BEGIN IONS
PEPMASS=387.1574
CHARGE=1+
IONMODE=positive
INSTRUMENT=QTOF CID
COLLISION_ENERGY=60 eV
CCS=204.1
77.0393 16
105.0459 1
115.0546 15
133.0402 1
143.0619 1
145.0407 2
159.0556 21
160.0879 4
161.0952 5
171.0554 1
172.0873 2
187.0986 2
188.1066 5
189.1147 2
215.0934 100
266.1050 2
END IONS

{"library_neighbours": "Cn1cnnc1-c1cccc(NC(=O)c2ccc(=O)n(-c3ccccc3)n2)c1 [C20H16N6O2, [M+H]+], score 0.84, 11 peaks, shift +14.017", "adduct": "[M+H]+", "candidate_formulas": "C21H18N6O2 (+2.6 ppm), C10H26N8O4S2 (-4.5 ppm), C18H22N6O2S (-6.1 ppm), C16H16F2N10 (-6.8 ppm); 116 CHNOPSFCl formulas within 10 ppm", "formula": "C21H18N6O2", "fragments": "215.0934 C11H11N4O+, 160.0879 C9H10N3+, 77.0393 C6H5+", "diagnostic_ions": "77.0393 = phenyl", "smiles": "Cc1nnc(-c2cccc(NC(=O)c3ccc(=O)n(-c4ccccc4)n3)c2)n1C", "name": "N-[3-(4,5-dimethyl-4H-1,2,4-triazol-3-yl)phenyl]-6-oxo-1-phenyl-1,6-dihydropyridazine-3-carboxamide"}
